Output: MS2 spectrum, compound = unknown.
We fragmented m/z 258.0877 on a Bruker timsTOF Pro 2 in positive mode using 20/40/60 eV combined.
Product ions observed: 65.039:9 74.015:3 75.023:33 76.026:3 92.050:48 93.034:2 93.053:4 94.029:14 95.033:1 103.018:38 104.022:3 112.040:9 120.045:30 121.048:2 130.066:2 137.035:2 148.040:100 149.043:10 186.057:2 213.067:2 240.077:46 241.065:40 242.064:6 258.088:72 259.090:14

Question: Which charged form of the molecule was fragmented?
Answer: [M+H]+
Question: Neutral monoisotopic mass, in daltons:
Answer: 257.0800
Question: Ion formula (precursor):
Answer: C13H12N3O3+
Question: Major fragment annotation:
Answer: 240.077 C13H10N3O2+; 148.040 C8H6NO2+; 120.045 C7H6NO+; 103.018 C7H3O+; 94.029 C5H4NO+; 92.050 C6H6N+; 75.023 C6H3+; 74.015 C6H2+
Question: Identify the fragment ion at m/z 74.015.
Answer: C6H2+
Question: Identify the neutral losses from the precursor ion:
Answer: H2O (water) to 240.077
Question: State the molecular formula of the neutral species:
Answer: C13H11N3O3
Question: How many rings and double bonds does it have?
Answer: 10
Question: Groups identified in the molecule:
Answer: amide, phenol, benzene ring, pyridine
Question: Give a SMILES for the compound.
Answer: NC(=O)c1cccc(C(=O)Nc2ncccc2O)c1
